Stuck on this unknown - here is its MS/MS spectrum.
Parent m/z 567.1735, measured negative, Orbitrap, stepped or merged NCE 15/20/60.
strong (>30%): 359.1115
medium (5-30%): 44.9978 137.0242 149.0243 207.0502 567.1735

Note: [M+HCOO]- assumed; M = 567.1735 - 44.9982 = 522.1753 Da.
235 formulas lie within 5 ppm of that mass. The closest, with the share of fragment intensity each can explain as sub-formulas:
C30H26F4N2S 0.0 ppm, 100%
C26H26N4O8 +0.4 ppm, 100%
C25H30O12 +3.0 ppm, 100%
Candidate C25H30O12 preferred (+3.0 ppm, RDBE 11); candidates such as C26H26N4O8 achieve the same coverage only with more heteroatom kinds.
The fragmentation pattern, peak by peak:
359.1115 C19H19O7-, loss of C7H12O7
149.0243 C8H5O3-, loss of C18H26O11
44.9978 CHO2-, loss of C25H30O12
Annotated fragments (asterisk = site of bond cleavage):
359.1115 *Oc1cc(OC(=O)c2c(C)cc(OC)cc2OC)cc(C)c1C(=O)OC
Chemotaxonomic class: Phenylpropanoids and polyketides / Tannins
Candidate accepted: COC(=O)c1c(C)cc(OC(=O)c2c(C)cc(OC)cc2OC)cc1OC1OC(CO)C(O)C(O)C1O, C25H30O12.
Stereochemical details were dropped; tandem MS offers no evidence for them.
